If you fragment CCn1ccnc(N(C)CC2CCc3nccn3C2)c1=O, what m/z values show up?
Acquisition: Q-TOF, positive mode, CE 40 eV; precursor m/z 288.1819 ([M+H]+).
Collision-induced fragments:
288.1819:13
257.1400:20
229.1085:13
206.1284:10
166.0979:92
138.0666:16
135.0921:100
133.0763:9
125.0715:44
120.0683:13
119.0606:10
81.0448:9
Collision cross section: 165.8
